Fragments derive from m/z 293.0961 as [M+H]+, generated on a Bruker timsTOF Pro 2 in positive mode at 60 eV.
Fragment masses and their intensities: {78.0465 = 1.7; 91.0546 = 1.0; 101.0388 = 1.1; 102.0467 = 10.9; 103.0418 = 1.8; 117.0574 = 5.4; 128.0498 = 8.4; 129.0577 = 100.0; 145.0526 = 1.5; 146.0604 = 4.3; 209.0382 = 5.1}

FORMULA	C14H16N2O3S
SMILES	O=S(=O)(NC1CCOCC1)c1cccc2ncccc12
NAME	N-(oxan-4-yl)quinoline-5-sulfonamide
